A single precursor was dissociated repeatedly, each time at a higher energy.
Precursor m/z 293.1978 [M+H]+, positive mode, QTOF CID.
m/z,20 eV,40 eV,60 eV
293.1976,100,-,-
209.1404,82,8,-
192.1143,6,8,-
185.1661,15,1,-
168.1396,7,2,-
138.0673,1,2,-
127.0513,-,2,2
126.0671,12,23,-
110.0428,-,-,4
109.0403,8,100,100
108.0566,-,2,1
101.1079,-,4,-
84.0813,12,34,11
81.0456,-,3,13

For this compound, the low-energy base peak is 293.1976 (C15H25N4O2+) and the high-energy base peak is 109.0403 (C5H5N2O+).
Note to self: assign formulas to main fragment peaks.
209.1404 C10H17N4O+; 185.1661 C10H21N2O+; 126.0671 C5H8N3O+; 109.0403 C5H5N2O+; 84.0813 C5H10N+; 81.0456 C4H5N2+
Anyone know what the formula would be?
C15H24N4O2
Structure, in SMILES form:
Cc1nc(C(=O)NC2CCN(C(=O)CC(C)C)CC2)c[nH]1
